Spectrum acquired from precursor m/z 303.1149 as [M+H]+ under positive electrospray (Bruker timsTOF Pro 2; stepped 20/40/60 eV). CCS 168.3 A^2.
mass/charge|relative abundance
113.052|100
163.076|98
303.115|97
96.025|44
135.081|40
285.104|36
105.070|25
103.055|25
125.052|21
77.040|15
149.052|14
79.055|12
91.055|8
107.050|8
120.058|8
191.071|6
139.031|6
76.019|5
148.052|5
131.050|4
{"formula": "C16H15FN2O3", "smiles": "COc1ccc2c(c1)CC(C(=O)Nc1ccc(F)cn1)CO2"}
